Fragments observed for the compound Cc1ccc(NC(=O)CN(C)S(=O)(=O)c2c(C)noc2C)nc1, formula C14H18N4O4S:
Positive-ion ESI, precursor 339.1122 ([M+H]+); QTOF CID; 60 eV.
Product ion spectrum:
# mass/charge Height
65.0395 5
80.0507 6
92.0504 100
94.0658 4
107.0611 6
108.0689 13
109.0768 87
110.0614 3
117.9964 94
119.0614 4
121.0767 47
135.0560 50
149.0714 8
160.0069 24
